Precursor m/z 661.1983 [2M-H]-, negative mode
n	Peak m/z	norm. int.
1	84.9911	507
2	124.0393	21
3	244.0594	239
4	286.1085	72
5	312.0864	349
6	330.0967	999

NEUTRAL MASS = 331.1031
FORMULA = C15H16F3NO4
SMILES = O=C(O)CCCNC(=O)C1CC1c1ccccc1OC(F)(F)F
NAME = 4-({2-[2-(trifluoromethoxy)phenyl]cyclopropyl}formamido)butanoic acid
INSTRUMENT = Bruker timsTOF Pro 2
COLLISION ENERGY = 60 eV
CCS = 237.1
